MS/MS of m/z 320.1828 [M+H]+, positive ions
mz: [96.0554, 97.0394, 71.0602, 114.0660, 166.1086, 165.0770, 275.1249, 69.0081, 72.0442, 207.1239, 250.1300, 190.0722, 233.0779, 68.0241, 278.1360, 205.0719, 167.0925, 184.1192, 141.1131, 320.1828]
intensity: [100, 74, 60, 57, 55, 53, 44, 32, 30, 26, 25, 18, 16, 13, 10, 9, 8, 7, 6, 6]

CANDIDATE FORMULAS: C14H21N7O2 (-0.5 ppm), C16H24F3NO2 (-1.2 ppm), C13H25N3O6 (+3.7 ppm), C13H25F4NO3 (-4.8 ppm); 11 CHNOPSFCl formulas within 5 ppm
FORMULA: C14H21N7O2
SMILES: CCCOc1ccc(Oc2nc(NCC)nc(N(C)C)n2)nn1
INSTRUMENT: Orbitrap ID-X
COLLISION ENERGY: 45% (normalized)
